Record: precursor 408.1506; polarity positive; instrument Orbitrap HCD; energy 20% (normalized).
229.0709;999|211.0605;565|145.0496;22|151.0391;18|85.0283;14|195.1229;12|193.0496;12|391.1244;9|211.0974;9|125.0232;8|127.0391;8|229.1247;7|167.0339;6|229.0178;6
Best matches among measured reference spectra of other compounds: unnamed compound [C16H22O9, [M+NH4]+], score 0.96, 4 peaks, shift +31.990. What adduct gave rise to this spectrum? [M+NH4]+. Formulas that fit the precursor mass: C15H20F2N4O4S (-1.4 ppm), C16H22O11 (+1.4 ppm), C15H23ClF4N2OS (+3.1 ppm), C13H26Cl2FN4O2P (+3.4 ppm), C12H21F3N4O5S (-4.4 ppm); 79 CHNOPSFCl formulas within 5 ppm. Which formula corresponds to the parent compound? C16H22O11. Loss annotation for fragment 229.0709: C6H13NO5. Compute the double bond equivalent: 6. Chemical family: Organic oxygen compounds > Organooxygen compounds. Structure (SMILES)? C1(O)C(O)C(CO)OC(OC2OC=C(C(=O)O)C3CC(=O)OC(C)C23)C1O. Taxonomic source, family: Oleaceae.
